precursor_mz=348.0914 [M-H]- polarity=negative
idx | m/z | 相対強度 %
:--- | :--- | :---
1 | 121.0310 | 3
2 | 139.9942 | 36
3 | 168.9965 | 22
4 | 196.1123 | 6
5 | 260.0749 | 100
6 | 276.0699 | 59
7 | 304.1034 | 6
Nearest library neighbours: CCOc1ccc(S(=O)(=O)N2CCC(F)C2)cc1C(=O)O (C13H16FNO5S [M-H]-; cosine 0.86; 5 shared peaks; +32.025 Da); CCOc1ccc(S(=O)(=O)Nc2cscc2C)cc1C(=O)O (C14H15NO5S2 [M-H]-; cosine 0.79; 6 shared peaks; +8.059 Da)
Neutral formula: C17H19NO5S
Which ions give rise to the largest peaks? 304.1034 C16H18NO3S-; 276.0699 C14H14NO3S-; 260.0749 C14H14NO2S-; 168.9965 C7H5O3S-; 139.9942 C6H4O2S-
What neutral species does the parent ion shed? CO2 (carbon dioxide) to 304.1034
What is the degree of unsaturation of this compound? 9
In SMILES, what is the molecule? CCOc1ccc(S(=O)(=O)N(CC)c2ccccc2)cc1C(=O)O
Instrument: Bruker timsTOF Pro 2
Collision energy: 20 eV
CCS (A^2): 187.5
